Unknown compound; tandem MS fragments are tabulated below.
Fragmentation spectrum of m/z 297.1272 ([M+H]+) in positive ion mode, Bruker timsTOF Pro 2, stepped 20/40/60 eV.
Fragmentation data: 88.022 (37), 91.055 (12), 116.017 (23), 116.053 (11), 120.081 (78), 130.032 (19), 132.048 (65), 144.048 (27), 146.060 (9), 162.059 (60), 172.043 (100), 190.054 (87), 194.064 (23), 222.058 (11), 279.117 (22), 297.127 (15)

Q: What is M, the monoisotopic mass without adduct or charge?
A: 296.1195
Q: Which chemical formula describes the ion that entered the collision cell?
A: C14H21N2O3S+
Q: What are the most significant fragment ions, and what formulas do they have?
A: 194.064 C10H12NOS+, 190.054 C7H12NO3S+, 172.043 C7H10NO2S+, 162.059 C6H12NO2S+, 144.048 C6H10NOS+, 132.048 C5H10NOS+, 120.081 C8H10N+, 88.022 C3H6NS+
Q: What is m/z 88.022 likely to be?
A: C3H6NS+
Q: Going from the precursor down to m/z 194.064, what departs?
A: C4H9NO2
Q: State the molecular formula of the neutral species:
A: C14H20N2O3S
Q: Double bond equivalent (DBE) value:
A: 6
Q: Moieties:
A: amide, alcohol, thioether, benzene ring
Q: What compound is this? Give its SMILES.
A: Cc1ccc(NC(=O)CSCC(=O)NCCCO)cc1
